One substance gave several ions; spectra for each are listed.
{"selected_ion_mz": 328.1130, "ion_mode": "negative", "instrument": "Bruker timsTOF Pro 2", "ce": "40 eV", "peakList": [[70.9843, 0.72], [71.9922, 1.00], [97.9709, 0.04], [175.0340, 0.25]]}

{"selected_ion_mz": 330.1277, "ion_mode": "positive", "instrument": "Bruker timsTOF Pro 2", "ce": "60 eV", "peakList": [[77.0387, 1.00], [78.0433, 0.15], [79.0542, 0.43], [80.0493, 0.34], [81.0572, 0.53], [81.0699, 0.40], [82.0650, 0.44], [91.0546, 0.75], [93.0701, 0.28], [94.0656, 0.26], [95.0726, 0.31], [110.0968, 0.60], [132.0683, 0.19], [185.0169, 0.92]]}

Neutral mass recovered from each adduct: 329.1203 from 328.1130 as [M-H]-, 329.1204 from 330.1277 as [M+H]+.
Elemental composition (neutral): C17H19N3O2S
Assign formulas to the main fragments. from the [M+H]+ precursor, 185.0169 C10H5N2S+; 110.0968 C7H12N+; 91.0546 C7H7+; 81.0572 C5H7N+; 77.0387 C6H5+
Elucidated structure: O=C(Nc1csnc1-c1ccccc1)NC1CCOC1C1CC1
